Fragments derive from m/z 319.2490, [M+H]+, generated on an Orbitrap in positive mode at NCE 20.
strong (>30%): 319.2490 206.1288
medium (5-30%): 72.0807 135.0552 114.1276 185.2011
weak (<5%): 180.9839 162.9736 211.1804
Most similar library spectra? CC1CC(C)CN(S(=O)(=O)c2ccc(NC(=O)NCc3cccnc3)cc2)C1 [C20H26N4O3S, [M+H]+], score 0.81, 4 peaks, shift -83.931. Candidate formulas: C18H38S2 (+0.7 ppm), C18H30N4O (-0.7 ppm), C17H34O5 (+3.5 ppm), C11H27FN10 (+4.1 ppm); 5 CHNOPSFCl formulas within 5 ppm. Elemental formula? C18H30N4O. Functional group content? tertiary amine; urea; pyridine; piperidine. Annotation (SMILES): CC1CC(C)CN(C(C)(C)CNC(=O)NCc2cccnc2)C1.
